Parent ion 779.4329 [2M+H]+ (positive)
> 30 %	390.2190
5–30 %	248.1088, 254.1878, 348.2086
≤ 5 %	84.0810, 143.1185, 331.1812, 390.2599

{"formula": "C21H28FN3O3", "precursor_ion": "C42H57F2N6O6+", "groups": "amide, benzene ring, piperidine, aryl fluoride", "smiles": "C1CCC(C(=O)N2CCCC(NC(C)=O)C2)CN1C(=O)Cc1ccc(F)cc1", "name": "N-(1-{1-[2-(4-fluorophenyl)acetyl]piperidine-3-carbonyl}piperidin-3-yl)acetamide", "instrument": "Bruker timsTOF Pro 2", "collision_energy": "20/40/60 eV combined", "ccs": "279.5"}
